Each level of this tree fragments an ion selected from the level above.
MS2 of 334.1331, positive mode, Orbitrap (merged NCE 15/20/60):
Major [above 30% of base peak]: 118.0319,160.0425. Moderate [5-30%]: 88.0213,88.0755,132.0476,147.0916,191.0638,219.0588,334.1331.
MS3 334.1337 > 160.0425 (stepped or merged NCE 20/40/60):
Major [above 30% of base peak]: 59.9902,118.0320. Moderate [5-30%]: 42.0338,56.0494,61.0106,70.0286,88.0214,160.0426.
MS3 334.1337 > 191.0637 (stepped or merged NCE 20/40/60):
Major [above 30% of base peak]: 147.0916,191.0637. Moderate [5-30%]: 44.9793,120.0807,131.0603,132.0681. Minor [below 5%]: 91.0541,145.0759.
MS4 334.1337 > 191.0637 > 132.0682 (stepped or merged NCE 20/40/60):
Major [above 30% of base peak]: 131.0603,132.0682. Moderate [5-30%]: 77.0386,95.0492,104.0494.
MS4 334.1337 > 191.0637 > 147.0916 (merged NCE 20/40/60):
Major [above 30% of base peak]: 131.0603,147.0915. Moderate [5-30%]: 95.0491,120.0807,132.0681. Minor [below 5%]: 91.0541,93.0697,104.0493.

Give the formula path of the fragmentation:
C15H20N5O2S+ -(C9H10N4)-> C6H10NO2S+
- What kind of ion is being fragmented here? [M+H]+
- Best-fit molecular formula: C15H19N5O2S
- Connectivity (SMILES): Cc1cccc(C)c1-n1nnnc1SCC(=O)N1CCOCC1
- Library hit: 4-({[1-(2,6-dimethylphenyl)-1H-tetraazol-5-yl]thio}acetyl)morpholine
